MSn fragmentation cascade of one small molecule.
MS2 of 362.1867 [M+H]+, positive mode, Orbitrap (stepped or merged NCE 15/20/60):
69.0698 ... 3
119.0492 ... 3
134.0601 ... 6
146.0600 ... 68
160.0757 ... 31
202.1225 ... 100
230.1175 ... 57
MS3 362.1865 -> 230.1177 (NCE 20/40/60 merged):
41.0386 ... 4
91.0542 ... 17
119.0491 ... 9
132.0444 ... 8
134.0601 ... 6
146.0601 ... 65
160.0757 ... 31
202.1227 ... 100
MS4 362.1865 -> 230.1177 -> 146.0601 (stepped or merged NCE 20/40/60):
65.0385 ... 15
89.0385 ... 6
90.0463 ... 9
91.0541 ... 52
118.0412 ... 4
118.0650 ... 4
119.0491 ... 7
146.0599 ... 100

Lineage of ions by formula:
C22H24N3O2+ -(C8H8N2)-> C14H16NO2+ -(C5H8O)-> C9H8NO+
1. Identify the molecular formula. C22H23N3O2
2. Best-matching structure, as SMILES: CC(C)CC(C(=O)Nc1ccc2[nH]ccc2c1)N1Cc2ccccc2C1=O
